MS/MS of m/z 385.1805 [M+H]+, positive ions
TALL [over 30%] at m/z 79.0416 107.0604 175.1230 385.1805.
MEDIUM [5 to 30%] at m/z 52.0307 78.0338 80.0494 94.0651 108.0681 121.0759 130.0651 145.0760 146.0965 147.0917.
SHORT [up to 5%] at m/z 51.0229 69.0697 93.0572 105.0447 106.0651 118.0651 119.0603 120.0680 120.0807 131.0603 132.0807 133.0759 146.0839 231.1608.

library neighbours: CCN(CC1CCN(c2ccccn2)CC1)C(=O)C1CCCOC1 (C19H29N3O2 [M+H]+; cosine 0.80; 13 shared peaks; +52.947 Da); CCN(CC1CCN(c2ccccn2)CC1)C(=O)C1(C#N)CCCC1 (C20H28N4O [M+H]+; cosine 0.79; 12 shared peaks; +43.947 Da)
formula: C19H24N6OS
fragments: 175.1230 C11H15N2+, 147.0917 C9H11N2+, 121.0759 C7H9N2+, 108.0681 C6H8N2+, 107.0604 C6H7N2+, 80.0494 C5H6N+, 79.0416 C5H5N+, 52.0307 C4H4+
smiles: CCc1cc(=O)n2nc(N(C)CC3CCN(c4ccncc4)CC3)sc2n1
instrument: Orbitrap ID-X, MSn scans merged into one pseudo-MS2
collision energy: NCE 20/40/60 merged
